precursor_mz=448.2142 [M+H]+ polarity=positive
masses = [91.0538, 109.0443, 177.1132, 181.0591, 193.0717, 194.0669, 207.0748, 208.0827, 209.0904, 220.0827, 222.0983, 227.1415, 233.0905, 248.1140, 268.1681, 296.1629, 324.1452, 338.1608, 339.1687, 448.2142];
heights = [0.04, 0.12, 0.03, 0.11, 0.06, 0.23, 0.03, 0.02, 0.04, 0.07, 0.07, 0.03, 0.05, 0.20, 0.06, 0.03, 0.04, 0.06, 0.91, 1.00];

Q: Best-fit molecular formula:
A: C25H26FN5O2
Q: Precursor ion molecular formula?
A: C25H27FN5O2+
Q: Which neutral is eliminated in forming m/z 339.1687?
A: C7H6F
Q: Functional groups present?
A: benzene ring; piperidine; imidazole; pyrimidine; aryl fluoride
Q: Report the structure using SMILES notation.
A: Cn1c(=O)[nH]c(=O)c2c1nc(N1CCC(Cc3ccccc3)CC1)n2Cc1ccccc1F
Q: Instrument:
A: Orbitrap ID-X
Q: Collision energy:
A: stepped or merged NCE 20/45/60
